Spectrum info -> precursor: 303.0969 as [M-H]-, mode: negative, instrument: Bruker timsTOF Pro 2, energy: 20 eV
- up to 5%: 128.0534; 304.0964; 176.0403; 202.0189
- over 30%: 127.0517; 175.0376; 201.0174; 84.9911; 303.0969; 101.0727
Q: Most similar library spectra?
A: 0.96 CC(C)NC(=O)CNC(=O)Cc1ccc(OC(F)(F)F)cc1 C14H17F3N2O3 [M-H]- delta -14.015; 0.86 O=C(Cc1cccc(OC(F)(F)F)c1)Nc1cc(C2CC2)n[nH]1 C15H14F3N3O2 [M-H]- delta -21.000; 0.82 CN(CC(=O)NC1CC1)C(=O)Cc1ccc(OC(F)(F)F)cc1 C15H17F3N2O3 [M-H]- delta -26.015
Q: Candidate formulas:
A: C8H21FN4O3S2 (+0.9 ppm), C13H15F3N2O3 (+2.3 ppm), C16H14F2N2O2 (+6.1 ppm), C11H15ClF2N6 (+8.9 ppm); 47 CHNOPSFCl formulas within 10 ppm
Q: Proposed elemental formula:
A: C13H15F3N2O3
Q: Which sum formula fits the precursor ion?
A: C13H14F3N2O3-
Q: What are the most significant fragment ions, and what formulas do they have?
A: 201.0174 C9H4F3O2-; 175.0376 C8H6F3O-; 127.0517 C5H7N2O2-
Q: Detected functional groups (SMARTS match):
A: amide, benzene ring, trifluoromethyl
Q: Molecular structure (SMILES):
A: CC(C)(NC(=O)Cc1ccc(OC(F)(F)F)cc1)C(N)=O
